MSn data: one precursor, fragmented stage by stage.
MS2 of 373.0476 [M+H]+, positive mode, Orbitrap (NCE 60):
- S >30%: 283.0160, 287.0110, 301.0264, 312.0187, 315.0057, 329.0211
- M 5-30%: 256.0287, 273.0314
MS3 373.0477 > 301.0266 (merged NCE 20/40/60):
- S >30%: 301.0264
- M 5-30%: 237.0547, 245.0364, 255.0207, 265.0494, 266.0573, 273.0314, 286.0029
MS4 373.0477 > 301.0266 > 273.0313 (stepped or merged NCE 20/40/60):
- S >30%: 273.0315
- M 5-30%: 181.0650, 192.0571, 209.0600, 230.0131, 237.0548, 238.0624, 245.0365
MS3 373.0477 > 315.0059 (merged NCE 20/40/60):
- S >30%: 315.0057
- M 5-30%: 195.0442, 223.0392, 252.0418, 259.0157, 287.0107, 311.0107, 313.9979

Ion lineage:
C19H14ClO6+ -(C3H4O2)-> C16H10ClO4+ -(CO)-> C15H10ClO3+
C19H14ClO6+ -(C3H6O)-> C16H8ClO5+
Elemental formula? C19H13ClO6. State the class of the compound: Benzopyrans / 1-benzopyrans. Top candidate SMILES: COc1c(Cl)ccc2oc3cc4c(c(OC)c3c(=O)c12)C1C=COC1O4. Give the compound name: Austocystin A. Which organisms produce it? Aspergillus ustus.
